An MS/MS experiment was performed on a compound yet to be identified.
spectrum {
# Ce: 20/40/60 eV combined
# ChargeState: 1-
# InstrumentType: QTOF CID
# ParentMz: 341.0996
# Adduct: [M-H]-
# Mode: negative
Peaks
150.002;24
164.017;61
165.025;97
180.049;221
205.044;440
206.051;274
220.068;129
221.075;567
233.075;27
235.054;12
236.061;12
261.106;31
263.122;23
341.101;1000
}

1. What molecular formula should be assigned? C15H22N2O3S2
2. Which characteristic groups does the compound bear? thiophene, pyrimidine
3. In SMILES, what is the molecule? CCCCS(=O)(=O)Cc1nc2sc(C(C)(C)C)cc2c(=O)[nH]1
4. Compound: 2-[(butane-1-sulfonyl)methyl]-6-tert-butyl-3H,4H-thieno[2,3-d]pyrimidin-4-one
